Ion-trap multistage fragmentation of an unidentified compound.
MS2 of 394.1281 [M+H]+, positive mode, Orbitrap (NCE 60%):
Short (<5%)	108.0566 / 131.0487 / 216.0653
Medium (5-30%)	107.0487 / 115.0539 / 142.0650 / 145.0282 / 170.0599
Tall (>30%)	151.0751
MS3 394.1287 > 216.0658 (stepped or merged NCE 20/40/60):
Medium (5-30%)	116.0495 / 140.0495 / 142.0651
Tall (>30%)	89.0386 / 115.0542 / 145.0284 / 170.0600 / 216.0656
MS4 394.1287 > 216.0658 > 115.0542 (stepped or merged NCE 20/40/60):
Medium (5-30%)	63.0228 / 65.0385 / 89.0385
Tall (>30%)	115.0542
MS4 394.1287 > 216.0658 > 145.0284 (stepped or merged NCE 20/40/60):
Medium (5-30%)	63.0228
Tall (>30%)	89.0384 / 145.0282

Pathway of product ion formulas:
C22H20NO6+ -(C10H10O3)-> C12H10NO3+ -(C3H3NO3)-> C9H7+
C22H20NO6+ -(C10H10O3)-> C12H10NO3+ -(C3H5NO)-> C9H5O2+
FORMULA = C22H19NO6
SMILES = COc1ccc(CC(=O)OCc2cc(-c3cc4ccccc4o3)on2)cc1OC
